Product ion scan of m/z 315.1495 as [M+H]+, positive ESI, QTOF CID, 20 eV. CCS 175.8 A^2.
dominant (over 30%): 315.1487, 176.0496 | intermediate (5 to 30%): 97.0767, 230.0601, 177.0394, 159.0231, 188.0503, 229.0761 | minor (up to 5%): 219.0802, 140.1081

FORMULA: C13H22N4O3S
SMILES: Cc1nc(S(=O)(=O)NCCC(=O)NCC2CCC2)cn1C
